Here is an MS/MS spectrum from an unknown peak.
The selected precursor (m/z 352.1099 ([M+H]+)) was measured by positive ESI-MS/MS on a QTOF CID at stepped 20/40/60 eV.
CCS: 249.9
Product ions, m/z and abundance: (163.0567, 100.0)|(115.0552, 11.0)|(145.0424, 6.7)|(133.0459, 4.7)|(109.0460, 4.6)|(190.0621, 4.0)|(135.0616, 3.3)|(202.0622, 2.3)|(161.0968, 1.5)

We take [M+H]+, so the intact neutral weighs 352.1099 - 1.0073 = 351.1026 Da.
Mass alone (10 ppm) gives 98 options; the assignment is C19H14FN3O3, error +2.0 ppm, RDBE 14.
The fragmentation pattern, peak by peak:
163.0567 C10H8FO+, loss of C9H7N3O2
135.0616 C9H8F+, loss of C10H7N3O3
133.0459 C9H6F+, loss of C10H9N3O3
109.0460 C7H6F+, loss of C12H9N3O3; fluorobenzyl
Each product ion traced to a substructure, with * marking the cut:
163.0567 *Cc1oc2ccc(F)cc2c1C
Pretty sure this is Cc1c(CNC(=O)c2nc3ccccc3c(=O)[nH]2)oc2ccc(F)cc12 - formula checks out as C19H14FN3O3.
